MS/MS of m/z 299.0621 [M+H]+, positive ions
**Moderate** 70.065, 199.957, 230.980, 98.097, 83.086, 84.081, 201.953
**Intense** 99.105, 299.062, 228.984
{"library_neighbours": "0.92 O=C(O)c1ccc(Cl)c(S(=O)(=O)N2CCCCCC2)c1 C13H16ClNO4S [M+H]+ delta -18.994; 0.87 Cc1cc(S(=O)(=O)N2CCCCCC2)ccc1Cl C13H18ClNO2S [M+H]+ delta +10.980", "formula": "C13H15ClN2O2S", "smiles": "N#Cc1ccc(S(=O)(=O)N2CCCCCC2)cc1Cl", "instrument": "Bruker timsTOF Pro 2", "collision_energy": "20 eV", "ccs": "166.4"}
